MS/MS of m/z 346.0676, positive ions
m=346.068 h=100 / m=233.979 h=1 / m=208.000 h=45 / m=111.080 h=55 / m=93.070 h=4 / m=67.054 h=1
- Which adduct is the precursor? [M+H]+
- Neutral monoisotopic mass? 345.0606
- Possible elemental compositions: C16H15N3O2S2 (-0.7 ppm), C10H14F3N3O5S (-0.9 ppm), C8H17ClFN7OS2 (-1.5 ppm); 54 CHNOPSFCl formulas within 5 ppm
- So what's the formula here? C16H15N3O2S2
- Major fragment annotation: 208.000 C8H6N3S2+; 111.080 C7H11O+; 93.070 C7H9+
- Give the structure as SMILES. C12CCCC1C(C(=O)Nc1nc3ccc4scnc4c3s1)OC2
- MS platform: Orbitrap ID-X
- Collision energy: NCE 20
